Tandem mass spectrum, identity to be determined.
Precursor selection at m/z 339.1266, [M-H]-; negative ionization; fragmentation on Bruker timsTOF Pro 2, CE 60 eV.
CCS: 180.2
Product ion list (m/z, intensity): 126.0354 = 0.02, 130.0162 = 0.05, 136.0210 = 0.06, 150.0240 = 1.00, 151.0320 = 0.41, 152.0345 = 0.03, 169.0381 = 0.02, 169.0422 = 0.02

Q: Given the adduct [M-H]-, what is the neutral mass? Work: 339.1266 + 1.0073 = 340.1339 Da.
Of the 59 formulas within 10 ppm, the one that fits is C18H17FN4O2 (+0.9 ppm, RDBE 12).
Top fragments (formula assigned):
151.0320 C7H4FN2O-, loss of C11H12N2O
150.0240 C7H3FN2O-, loss of C11H13N2O
136.0210 C7H3FNO-, loss of C11H13N3O
130.0162 C7H2N2O-, loss of C11H14FN2O
Best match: CN1C(=O)CC(CNc2nc3cc(F)ccc3o2)C1c1cccnc1 [C18H17FN4O2]
Stereochemical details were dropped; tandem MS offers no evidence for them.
